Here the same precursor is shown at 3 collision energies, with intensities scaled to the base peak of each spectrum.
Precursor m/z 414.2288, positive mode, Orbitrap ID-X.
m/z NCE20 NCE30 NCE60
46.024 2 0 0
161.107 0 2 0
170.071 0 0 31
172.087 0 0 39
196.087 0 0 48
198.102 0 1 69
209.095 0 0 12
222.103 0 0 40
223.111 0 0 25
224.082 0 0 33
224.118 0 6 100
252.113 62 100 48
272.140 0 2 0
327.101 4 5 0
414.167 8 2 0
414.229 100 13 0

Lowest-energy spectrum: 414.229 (C25H28N5O+) on top. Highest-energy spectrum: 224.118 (C14H14N3+) on top.
The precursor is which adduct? [M+H]+. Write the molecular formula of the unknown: C25H27N5O. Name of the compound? 2-[3-(4-PHENYLPIPERAZINE-1-CARBONYL)PHENYL]-3-(PYRROLIDIN-1-YL)PYRAZINE. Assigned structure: O=C(c1cccc(-c2nccnc2N2CCCC2)c1)N1CCN(c2ccccc2)CC1.
